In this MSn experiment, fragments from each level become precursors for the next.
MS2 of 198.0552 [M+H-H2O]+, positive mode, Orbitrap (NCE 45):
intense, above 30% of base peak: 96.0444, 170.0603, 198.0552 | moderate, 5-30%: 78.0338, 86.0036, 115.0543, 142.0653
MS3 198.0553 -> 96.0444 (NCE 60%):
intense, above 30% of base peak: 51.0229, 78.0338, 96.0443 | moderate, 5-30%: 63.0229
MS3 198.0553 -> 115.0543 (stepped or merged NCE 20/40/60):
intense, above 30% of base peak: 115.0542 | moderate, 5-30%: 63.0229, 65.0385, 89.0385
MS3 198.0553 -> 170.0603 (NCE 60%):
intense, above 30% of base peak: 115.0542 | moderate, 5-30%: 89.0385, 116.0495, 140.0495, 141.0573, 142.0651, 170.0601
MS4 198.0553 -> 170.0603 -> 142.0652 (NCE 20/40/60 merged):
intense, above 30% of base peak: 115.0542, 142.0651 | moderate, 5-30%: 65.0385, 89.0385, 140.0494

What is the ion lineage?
C12H8NO2+ -(C7H2O)-> C5H6NO+
C12H8NO2+ -(CO)-> C11H8NO+ -(CO)-> C10H8N+
- Which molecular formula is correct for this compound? C12H9NO3
- Putative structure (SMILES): O=C(O)c1ccccc1Oc1ccccn1
- Title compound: 2-(pyridin-2-yloxy)benzoic acid
